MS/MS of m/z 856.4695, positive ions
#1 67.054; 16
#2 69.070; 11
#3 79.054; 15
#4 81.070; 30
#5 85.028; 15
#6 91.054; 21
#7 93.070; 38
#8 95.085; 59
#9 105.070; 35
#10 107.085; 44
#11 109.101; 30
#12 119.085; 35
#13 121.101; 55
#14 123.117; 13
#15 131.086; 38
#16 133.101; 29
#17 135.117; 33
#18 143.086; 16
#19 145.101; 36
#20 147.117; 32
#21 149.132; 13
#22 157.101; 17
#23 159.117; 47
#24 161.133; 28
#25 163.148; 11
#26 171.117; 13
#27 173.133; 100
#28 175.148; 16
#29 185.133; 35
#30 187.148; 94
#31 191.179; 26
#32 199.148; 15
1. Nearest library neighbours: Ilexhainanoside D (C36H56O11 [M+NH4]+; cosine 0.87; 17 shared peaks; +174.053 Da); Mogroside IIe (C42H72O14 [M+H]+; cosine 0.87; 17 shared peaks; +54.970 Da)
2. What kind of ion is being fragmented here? [M+NH4]+
3. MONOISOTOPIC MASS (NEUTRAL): 838.4351
4. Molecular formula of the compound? C43H66O16
5. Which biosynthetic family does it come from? Terpenoids > Triterpenoids
6. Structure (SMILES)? OC1C(O)C(OC2CCC3(C)C(CCC4(C)C3CC=C3C5CC(C)(C(=O)OC)CCC5(C(=O)OC5OC(CO)C(O)C(O)C5O)CCC34C)C2(C)C)OC(C(=O)O)C1O
7. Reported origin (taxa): Talinum fruticosum, Chenopodium quinoa
8. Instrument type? Orbitrap ID-X
9. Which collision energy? 60% (normalized)
